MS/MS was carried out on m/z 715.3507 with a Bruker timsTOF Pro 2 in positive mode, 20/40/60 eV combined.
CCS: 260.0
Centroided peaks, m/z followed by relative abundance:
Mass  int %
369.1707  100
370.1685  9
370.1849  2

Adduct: [2M+Na]+
Formula: C18H23FN4O2
